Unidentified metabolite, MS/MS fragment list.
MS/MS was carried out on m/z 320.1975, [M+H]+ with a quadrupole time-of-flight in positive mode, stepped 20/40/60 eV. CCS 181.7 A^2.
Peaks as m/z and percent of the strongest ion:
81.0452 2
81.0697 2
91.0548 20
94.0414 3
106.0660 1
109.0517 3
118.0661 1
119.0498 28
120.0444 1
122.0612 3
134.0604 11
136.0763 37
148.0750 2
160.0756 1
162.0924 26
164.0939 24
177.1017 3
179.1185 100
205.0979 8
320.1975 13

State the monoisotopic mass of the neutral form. 319.1896. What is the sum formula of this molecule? C17H25N3O3. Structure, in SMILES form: CC1(C)OCCC1NC(=O)N1CCN(c2cccc(O)c2)CC1.
